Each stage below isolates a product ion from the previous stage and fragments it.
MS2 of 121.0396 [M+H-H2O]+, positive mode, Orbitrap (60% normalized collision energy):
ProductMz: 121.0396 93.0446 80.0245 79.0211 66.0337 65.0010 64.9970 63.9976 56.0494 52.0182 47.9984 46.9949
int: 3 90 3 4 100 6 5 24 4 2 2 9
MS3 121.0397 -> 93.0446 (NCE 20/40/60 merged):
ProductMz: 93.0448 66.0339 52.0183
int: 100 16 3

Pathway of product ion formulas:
C6H5N2O+ -(CO)-> C5H5N2+
{"formula": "C6H6N2O2", "smiles": "O=C(O)C=Cc1cnc[nH]1", "name": "urocanic acid"}
